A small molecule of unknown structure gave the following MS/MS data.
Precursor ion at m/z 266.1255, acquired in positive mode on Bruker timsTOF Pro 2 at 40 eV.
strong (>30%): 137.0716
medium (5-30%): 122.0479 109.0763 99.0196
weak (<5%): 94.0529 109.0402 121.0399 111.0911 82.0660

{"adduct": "[M+H]+", "neutral_mass": "265.1175", "precursor_ion": "C11H16N5O3+", "fragments": "137.0716 C7H9N2O+, 109.0763 C6H9N2+, 99.0196 C3H3N2O2+", "formula": "C11H15N5O3", "rdbe": "7", "groups": "amide, phenol, pyrazole", "smiles": "CCc1c(C(=O)N(C)Cc2noc(O)n2)cnn1C"}
